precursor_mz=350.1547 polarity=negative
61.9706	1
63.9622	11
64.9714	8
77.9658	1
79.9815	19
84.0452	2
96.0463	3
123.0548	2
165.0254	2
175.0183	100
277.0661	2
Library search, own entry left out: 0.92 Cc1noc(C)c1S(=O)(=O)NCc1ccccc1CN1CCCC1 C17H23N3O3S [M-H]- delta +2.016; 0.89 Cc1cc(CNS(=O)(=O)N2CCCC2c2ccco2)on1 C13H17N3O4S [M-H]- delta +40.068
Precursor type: [M-H]-
Computed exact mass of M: 351.1617
Formulas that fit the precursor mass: C17H25N3O3S (+0.9 ppm), C12H20F3N7O2 (-3.1 ppm), C14H23F6NO2 (-3.8 ppm), C10H19F6N7 (+3.9 ppm), C13H25N3O8 (-6.2 ppm); 48 CHNOPSFCl formulas within 10 ppm
Assigned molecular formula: C17H25N3O3S
Identified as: N-({2-[(diethylamino)methyl]phenyl}methyl)-3,5-dimethyl-1,2-oxazole-4-sulfonamide
Top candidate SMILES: CCN(CC)Cc1ccccc1CNS(=O)(=O)c1c(C)noc1C
Which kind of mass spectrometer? Bruker timsTOF Pro 2
Which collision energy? 40 eV
CCS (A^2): 183.6
